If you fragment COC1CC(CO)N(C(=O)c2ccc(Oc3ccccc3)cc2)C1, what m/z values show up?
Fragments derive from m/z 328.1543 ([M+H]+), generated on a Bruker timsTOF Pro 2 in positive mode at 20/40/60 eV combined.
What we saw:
Faint (0-5%):
114.0921 [C6H12NO+]
Moderate (5-30%):
115.0548 / 141.0705 [C11H9+] / 328.1543 [C19H22NO4+]
Intense (30-100%):
197.0612 [C13H9O2+]
